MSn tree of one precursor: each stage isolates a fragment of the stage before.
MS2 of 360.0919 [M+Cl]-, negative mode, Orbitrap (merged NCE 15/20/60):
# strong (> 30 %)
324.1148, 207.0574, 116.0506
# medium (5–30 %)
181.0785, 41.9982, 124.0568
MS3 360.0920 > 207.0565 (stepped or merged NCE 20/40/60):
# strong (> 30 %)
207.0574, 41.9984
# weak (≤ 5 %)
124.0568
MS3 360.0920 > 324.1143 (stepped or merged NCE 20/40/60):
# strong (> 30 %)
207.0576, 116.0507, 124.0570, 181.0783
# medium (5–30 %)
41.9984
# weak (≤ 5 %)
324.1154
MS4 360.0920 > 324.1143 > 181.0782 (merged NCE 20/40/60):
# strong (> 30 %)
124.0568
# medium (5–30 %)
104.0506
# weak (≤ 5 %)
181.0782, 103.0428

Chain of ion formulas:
C18H16ClFN3O2- -(ClH)-> C18H15FN3O2- -(C9H5NO)-> C9H10FN2O-
Neutral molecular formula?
C18H16FN3O2
SMILES:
Cc1ccc(NC(=O)CNC(=O)c2c[nH]c3ccccc23)cc1F
Identity:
N-(3-fluoro-4-methylphenyl)-2-[(1H-indol-3-yl)formamido]acetamide
